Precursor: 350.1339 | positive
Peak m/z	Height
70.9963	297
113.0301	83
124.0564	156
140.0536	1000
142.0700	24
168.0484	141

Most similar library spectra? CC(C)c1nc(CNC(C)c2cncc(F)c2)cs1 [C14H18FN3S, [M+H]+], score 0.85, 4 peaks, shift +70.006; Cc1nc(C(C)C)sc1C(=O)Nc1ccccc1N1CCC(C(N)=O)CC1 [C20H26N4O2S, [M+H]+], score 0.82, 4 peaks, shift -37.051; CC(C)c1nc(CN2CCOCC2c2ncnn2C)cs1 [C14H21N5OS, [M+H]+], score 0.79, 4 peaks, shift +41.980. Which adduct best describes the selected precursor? [M+H]+. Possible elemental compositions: C17H20FN3O2S (+1.7 ppm), C16H22ClF2NO3 (+2.9 ppm), C9H24FN5O4S2 (+3.6 ppm), C21H20NO2P (+9.9 ppm); 78 CHNOPSFCl formulas within 10 ppm. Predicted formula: C17H20FN3O2S. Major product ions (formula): 124.0564 C7H7FN+. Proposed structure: CCCc1nc(C)c(C(=O)N(CCC(N)=O)c2ccc(F)cc2)s1. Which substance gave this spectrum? 3-[N-(4-fluorophenyl)-1-(4-methyl-2-propyl-1,3-thiazol-5-yl)formamido]propanamide. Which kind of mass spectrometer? Bruker timsTOF Pro 2. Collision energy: 60 eV. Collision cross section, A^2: 179.6.
